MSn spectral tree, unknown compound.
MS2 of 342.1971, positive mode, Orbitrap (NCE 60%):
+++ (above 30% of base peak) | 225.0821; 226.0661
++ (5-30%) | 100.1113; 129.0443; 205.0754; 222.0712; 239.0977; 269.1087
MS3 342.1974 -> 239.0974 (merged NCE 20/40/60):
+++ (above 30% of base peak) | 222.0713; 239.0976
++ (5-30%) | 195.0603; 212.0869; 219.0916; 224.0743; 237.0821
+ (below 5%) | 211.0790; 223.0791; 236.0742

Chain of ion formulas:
C20H25FN3O+ -(C5H13NO)-> C15H12FN2+
The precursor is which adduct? [M+H]+. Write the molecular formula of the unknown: C20H24FN3O. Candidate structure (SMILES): CCN(CC)CCN1C(=O)c2ccccc2NC1c1cccc(F)c1.
